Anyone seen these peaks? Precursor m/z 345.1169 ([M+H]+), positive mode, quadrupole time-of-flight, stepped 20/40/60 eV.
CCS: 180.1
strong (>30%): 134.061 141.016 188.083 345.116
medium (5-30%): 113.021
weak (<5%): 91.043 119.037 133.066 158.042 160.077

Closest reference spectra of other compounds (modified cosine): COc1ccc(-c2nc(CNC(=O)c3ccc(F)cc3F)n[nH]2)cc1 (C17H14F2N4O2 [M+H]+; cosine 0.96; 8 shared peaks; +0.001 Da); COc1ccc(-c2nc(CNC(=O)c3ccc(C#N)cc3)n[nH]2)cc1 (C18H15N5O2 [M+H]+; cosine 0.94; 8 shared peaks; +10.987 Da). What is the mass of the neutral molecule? 344.1085. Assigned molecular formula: C17H14F2N4O2. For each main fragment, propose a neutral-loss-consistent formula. 141.016 C7H3F2O+, 113.021 C6H3F2+. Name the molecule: 2,6-difluoro-N-{[5-(4-methoxyphenyl)-1H-1,2,4-triazol-3-yl]methyl}benzamide. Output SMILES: COc1ccc(-c2nc(CNC(=O)c3c(F)cccc3F)n[nH]2)cc1.
